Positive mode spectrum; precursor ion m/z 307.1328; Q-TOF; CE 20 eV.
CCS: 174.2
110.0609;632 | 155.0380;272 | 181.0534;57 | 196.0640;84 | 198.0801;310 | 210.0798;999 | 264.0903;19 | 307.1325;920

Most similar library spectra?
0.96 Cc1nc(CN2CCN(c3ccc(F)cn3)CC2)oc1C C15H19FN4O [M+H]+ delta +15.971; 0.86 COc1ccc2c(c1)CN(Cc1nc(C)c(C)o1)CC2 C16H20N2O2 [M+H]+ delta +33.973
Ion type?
[M+H]+
Elemental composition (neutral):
C15H19ClN4O
Can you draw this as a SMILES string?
Cc1nc(CN2CCN(c3ccc(Cl)cn3)CC2)oc1C
